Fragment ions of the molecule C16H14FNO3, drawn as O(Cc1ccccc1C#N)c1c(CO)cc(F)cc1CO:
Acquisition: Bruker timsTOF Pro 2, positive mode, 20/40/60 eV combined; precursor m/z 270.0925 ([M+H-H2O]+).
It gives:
strong (>30%): 116.0499 270.0930
medium (5-30%): 83.0292 89.0390 109.0454 137.0402
weak (<5%): 77.0388 91.0545 133.0285 222.0717 253.0893
Ion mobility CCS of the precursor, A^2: 155.9
